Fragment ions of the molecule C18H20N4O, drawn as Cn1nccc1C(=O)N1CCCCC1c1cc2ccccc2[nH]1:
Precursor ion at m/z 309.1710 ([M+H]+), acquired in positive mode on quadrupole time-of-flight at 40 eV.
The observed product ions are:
109.0404/100.0%
184.1126/23.5%
130.0656/12.4%
169.0891/7.5%
156.0812/7.0%
182.0968/4.8%
143.0735/4.1%
168.0812/3.0%
